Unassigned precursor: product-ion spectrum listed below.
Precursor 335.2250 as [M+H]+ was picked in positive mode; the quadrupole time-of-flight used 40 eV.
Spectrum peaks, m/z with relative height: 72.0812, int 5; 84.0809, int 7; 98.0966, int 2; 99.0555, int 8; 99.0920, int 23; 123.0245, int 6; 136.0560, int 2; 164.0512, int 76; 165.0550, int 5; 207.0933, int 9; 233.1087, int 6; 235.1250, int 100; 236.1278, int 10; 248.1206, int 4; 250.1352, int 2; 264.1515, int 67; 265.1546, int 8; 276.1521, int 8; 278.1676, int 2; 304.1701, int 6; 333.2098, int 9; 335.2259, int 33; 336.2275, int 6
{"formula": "C18H27FN4O", "smiles": "CCN1CCN(c2ccc(C(=O)N3CCC(N)CC3)cc2F)CC1"}
